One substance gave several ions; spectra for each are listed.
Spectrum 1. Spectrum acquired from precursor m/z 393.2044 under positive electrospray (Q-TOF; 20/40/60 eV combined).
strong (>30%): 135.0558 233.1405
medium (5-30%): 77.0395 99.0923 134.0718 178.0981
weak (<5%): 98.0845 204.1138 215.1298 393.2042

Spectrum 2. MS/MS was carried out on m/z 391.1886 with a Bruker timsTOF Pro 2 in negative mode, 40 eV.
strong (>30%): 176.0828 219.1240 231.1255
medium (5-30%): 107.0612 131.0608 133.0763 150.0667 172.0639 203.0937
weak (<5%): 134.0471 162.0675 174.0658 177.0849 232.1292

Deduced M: 392.1971 from 393.2044 as [M+H]+, 392.1959 from 391.1886 as [M-H]-.
{"formula": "C21H24N6O2", "fragments": "from the [M+H]+ precursor, 233.1405 C12H17N4O+; 178.0981 C9H12N3O+; 135.0558 C7H7N2O+; 99.0923 C5H11N2+; 77.0395 C6H5+", "name": "1-(5-cyclopropyl-1H-pyrazole-3-carbonyl)-4-{[3-(2-methylphenyl)-1,2,4-oxadiazol-5-yl]methyl}piperazine", "smiles": "Cc1ccccc1-c1noc(CN2CCN(C(=O)c3cc(C4CC4)[nH]n3)CC2)n1"}
